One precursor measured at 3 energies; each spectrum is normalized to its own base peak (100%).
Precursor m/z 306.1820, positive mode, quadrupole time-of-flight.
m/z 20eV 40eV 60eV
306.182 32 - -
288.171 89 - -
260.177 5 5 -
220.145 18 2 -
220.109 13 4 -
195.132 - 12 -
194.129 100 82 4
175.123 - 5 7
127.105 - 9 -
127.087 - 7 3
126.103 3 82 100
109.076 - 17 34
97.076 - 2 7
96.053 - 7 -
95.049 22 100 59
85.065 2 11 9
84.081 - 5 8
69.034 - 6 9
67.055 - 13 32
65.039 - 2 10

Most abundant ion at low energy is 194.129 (C10H16N3O+); at high energy it is 126.103 (C6H12N3+).
Question: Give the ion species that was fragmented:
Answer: [M+H]+
Question: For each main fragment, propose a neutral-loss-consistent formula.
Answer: 288.171 C16H22N3O2+; 220.145 C12H18N3O+; 220.109 C11H14N3O2+; 194.129 C10H16N3O+; 126.103 C6H12N3+; 109.076 C6H9N2+; 95.049 C6H7O+; 85.065 C5H9O+
Question: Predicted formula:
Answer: C16H23N3O3
Question: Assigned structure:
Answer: c1(C2CC2)nc(C2CCCN(C(=O)C3(O)CCCC3)C2)no1
